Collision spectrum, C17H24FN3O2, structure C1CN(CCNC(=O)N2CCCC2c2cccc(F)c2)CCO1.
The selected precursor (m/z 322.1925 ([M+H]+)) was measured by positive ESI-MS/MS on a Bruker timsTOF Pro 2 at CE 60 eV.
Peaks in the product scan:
{"mz_values": [109.0450,149.0767,134.0529,129.0702,114.0918,147.0607,128.0618,99.0553],
 "intensity_values": [100.0,36.7,16.0,13.2,10.9,10.1,6.7,4.7],
 "label": ["C7H6F+","C10H10F+","C9H7F+","C10H9+","C6H12NO+","C10H8F+","","C4H7N2O+"]}
Ion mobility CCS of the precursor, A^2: 174.7
